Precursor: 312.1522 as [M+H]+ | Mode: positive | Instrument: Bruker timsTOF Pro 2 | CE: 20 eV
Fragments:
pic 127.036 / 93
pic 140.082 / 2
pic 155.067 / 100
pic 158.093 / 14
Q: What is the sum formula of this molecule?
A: C15H19F2N3O2
Q: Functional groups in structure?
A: methoxy, secondary amine, benzene ring, aryl fluoride
Q: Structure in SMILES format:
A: CCC(NCc1noc(CCOC)n1)c1ccc(F)cc1F
